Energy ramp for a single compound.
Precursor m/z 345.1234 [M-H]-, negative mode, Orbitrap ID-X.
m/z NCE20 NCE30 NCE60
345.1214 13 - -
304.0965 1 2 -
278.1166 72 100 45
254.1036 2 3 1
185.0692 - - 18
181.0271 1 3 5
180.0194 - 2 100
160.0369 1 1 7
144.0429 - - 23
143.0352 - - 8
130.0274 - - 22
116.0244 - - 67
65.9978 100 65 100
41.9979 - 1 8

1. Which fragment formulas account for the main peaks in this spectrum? 278.1166 C13H17ClN5-; 185.0692 C9H7N5-; 144.0429 C7H4N4-; 130.0274 C6H2N4-; 116.0244 C6H2N3-
2. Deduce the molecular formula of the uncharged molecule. C16H19ClN6O
3. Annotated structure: [nH]1ccc2c(N(C)C3CN(C(=O)CC#N)CCC3C)nc(Cl)nc12
